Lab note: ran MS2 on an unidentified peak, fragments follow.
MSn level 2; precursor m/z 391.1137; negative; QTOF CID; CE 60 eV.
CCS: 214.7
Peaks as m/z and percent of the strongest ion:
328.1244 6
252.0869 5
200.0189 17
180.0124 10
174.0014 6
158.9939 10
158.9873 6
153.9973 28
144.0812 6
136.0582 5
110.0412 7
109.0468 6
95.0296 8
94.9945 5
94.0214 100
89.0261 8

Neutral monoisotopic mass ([M-H]-): 391.1137 + 1.0073 = 392.1210 Da
Mass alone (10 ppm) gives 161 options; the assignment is C19H21FN2O4S, error +0.9 ppm, RDBE 10.
Peak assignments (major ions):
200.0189 C8H7FNO2S-, loss of C11H13NO2
180.0124 C8H6NO2S-, loss of C11H14FNO2
158.9939 C6H4FO2S-, loss of C13H16N2O2
153.9973 C6H4NO2S-, loss of C13H16FNO2
95.0296 C6H4F-, loss of C13H16N2O4S
Each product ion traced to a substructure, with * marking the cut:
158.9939 *c1ccc(S(*)(=O)=O)cc1F
95.0296 *c1ccc(*)c(F)c1
Output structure O=C(O)c1ccc(S(=O)(=O)NC2CCN(Cc3ccccc3)CC2)cc1F, formula C19H21FN2O4S.
Caveat: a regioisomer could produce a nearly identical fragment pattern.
